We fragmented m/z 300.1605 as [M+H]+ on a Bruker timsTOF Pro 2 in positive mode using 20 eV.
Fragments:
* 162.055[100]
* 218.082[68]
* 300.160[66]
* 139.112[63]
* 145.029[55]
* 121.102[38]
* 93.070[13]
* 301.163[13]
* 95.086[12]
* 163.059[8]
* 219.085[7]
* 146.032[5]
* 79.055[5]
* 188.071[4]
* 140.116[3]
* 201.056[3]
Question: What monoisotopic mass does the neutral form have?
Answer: 299.1521
Question: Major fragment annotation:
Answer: 218.082 C12H12NO3+; 162.055 C9H8NO2+; 139.112 C9H15O+
Question: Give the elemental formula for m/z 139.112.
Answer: C9H15O+
Question: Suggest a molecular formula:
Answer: C18H21NO3
Question: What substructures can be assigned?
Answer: amide, benzene ring, furan
Question: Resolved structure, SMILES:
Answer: O=C(NC1CCOC2(CCCC2)C1)c1coc2ccccc12
